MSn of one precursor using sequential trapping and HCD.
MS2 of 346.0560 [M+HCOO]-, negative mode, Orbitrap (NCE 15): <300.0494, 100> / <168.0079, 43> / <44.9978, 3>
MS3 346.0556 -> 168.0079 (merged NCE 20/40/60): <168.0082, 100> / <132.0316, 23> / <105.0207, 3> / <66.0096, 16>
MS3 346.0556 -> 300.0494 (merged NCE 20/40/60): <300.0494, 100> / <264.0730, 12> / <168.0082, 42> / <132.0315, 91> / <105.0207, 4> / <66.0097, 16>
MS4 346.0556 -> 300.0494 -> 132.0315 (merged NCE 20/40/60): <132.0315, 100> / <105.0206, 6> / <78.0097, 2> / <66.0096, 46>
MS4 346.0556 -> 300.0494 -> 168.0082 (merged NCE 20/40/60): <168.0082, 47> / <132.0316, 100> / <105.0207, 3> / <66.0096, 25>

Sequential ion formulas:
C11H13ClN5O6- -(C6H10O6)-> C5H3ClN5-
C11H13ClN5O6- -(CH2O2)-> C10H11ClN5O4- -(C5H9ClO4)-> C5H2N5-
C11H13ClN5O6- -(CH2O2)-> C10H11ClN5O4- -(C5H8O4)-> C5H3ClN5-
Formula	C10H12ClN5O4
Class	Nucleosides, nucleotides, and analogues / Purine nucleosides
Name	2-Chloroadenosine
Smiles	Nc1nc(Cl)nc2c1ncn2C1OC(CO)C(O)C1O
